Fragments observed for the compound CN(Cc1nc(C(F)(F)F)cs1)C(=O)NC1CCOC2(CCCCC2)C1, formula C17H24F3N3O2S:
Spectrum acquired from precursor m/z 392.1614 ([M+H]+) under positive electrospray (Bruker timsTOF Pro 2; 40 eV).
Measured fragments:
Small peaks [0-5%]: 79.0552; 81.0713 [C6H9+]; 109.1019 [C8H13+]; 153.1287 [C10H17O+] | Mid-size peaks [5-30%]: 93.0707; 107.0864; 133.9878; 135.1177; 223.0154 [C7H6F3N2OS+] | Big peaks [30-100%]: 153.9940 [C4H3F3NS+]; 165.9941 [C5H3F3NS+]; 197.0363 [C6H8F3N2S+]
CCS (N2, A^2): 184.3
